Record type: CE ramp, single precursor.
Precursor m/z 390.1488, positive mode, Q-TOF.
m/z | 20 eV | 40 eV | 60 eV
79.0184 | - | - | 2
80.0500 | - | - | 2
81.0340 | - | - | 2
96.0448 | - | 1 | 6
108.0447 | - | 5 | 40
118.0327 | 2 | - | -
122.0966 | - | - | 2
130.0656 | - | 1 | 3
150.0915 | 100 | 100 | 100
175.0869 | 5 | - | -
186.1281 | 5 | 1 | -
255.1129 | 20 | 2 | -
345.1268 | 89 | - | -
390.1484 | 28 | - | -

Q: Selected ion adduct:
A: [M+H]+
Q: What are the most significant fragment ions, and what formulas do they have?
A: 345.1268 C18H21N2O3S+; 255.1129 C15H15N2O2+; 150.0915 C9H12NO+; 108.0447 C6H6NO+
Q: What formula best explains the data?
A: C19H23N3O4S
Q: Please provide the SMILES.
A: NC(=O)C1Cc2ccccc2CN1Cc1ccc(S(=O)(=O)N2CCCC2)o1
Q: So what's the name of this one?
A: 2-{[5-(pyrrolidine-1-sulfonyl)furan-2-yl]methyl}-1,2,3,4-tetrahydroisoquinoline-3-carboxamide
